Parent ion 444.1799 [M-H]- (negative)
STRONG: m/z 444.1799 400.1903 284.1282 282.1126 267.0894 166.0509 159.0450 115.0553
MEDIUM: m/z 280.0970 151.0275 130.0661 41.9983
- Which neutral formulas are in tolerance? C18H32ClF3N3O2P (-0.2 ppm), C31H27NS (+1.7 ppm), C27H27NO5 (-3.9 ppm); 75 CHNOPSFCl formulas within 5 ppm
- So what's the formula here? C27H27NO5
- Assign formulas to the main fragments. 400.1903 C26H26NO3-; 166.0509 C8H8NO3-; 159.0450 C10H7O2-
- From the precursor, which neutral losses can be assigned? CO2 (carbon dioxide) to 400.1903
- Assigned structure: COc1ccc(C(=O)NC2(C(=O)O)Cc3ccccc3C2)cc1OCCc1cccc(C)c1
- Instrument: Orbitrap ID-X
- Which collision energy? NCE 30%
